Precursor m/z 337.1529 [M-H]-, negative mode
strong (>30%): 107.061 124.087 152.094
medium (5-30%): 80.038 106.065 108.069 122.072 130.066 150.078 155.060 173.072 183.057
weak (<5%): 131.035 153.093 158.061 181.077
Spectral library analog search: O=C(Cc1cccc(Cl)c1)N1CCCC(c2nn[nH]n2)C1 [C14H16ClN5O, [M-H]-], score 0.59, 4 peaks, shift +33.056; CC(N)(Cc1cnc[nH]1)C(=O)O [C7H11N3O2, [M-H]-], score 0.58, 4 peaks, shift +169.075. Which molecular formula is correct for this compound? C16H18N8O. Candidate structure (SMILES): Cc1cccc(-n2cc(C(=O)N3CCCC(c4nnn[nH]4)C3)nn2)c1. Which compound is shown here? 1-[1-(3-methylphenyl)-1H-1,2,3-triazole-4-carbonyl]-3-(1H-1,2,3,4-tetrazol-5-yl)piperidine. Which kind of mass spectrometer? Bruker timsTOF Pro 2. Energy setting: 60 eV. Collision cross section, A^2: 179.5.
